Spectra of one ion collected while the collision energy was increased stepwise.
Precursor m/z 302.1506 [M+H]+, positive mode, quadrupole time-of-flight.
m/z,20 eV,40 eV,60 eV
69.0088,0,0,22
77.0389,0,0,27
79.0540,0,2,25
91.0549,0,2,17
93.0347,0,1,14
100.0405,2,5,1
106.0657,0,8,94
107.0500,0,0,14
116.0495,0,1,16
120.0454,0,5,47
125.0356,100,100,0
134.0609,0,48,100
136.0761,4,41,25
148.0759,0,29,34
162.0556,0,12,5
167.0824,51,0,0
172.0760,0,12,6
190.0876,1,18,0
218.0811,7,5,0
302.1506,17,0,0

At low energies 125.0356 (C5H5N2O2+) dominates the spectrum; 134.0609 (C8H8NO+) does so at high energies.
fragments	190.0876 C11H12NO2+, 172.0760 C11H10NO+, 167.0824 C8H11N2O2+, 162.0556 C9H8NO2+, 148.0759 C9H10NO+, 136.0761 C8H10NO+, 134.0609 C8H8NO+, 125.0356 C5H5N2O2+
formula	C16H19N3O3
smiles	CC(C)c1noc(CCC(=O)N2CCOc3ccccc32)n1
